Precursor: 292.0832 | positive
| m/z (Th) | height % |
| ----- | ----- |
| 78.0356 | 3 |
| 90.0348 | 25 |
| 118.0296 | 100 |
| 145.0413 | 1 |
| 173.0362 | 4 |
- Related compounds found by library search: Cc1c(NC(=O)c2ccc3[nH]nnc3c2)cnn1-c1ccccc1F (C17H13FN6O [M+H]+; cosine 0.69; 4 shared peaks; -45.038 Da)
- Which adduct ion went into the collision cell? [M+H]+
- Assigned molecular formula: C15H9N5O2
- Exercise: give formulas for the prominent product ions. 78.0356 C5H4N+
- What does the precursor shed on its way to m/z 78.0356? C10H6N4O2
- Tentative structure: O=c1[nH]cnc2cc(-c3nc(-c4ccccn4)no3)ccc12
- MS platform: Bruker timsTOF Pro 2
- Collision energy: 60 eV
- Collision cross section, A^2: 169.7
